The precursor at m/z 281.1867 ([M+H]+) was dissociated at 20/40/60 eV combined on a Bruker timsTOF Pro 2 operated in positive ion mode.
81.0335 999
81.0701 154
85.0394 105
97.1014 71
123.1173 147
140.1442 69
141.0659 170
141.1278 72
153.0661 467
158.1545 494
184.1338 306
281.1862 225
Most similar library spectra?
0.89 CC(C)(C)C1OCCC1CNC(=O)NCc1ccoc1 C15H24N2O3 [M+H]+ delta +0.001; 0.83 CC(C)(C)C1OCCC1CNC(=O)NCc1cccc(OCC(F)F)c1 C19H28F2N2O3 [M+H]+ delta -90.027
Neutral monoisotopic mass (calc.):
280.1787
Anyone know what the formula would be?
C15H24N2O3
In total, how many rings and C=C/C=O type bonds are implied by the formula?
5
SMILES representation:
CC(C)(C)C1OCCC1CNC(=O)NCc1ccco1
